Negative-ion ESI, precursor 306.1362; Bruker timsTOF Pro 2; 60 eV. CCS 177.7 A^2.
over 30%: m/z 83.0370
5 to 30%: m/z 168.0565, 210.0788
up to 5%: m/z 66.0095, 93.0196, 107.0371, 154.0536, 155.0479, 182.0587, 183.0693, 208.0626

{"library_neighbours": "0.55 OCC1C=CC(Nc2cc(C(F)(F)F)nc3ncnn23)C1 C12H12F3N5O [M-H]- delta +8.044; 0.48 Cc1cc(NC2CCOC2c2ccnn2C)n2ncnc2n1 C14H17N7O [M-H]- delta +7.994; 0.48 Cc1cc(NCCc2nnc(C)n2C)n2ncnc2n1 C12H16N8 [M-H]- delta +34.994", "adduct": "[M-H]-", "neutral_mass": "307.1433", "formula": "C17H17N5O", "rdbe": "12", "smiles": "OCC1C=CC(Nc2cc(-c3ccccc3)nc3ncnn23)C1"}
